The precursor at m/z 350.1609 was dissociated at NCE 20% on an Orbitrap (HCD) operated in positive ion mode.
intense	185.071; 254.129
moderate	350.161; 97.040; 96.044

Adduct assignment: [M+H]+
Elemental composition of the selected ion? C19H20N5O2+
Annotated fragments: 254.129 C15H16N3O+, 185.071 C11H9N2O+, 97.040 C4H5N2O+, 96.044 C5H6NO+
Product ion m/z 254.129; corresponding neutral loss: C4H4N2O
What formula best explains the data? C19H19N5O2
IHD? 13
What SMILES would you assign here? Cn1nc(-c2ccccc2)cc1C(=O)N1CCC(Oc2ccncn2)C1
